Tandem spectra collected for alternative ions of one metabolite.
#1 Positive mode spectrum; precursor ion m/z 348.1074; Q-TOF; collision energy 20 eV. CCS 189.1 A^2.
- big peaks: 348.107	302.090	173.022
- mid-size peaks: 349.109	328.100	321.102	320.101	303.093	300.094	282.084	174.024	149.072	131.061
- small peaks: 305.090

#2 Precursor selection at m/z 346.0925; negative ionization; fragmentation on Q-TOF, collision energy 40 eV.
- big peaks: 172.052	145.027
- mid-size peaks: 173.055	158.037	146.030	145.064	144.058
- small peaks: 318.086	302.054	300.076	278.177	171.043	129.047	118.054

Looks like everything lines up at 347.1001 from 348.1074 as [M+H]+; 347.0998 from 346.0925 as [M-H]- neutral.
Molecular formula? C16H12F3N5O. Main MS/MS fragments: from the [M+H]+ precursor, 328.100 C16H12F2N5O+; 173.022 C8H4F3O+. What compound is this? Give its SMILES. Cc1ccc(-n2cnnn2)cc1NC(=O)c1ccc(C(F)(F)F)cc1.
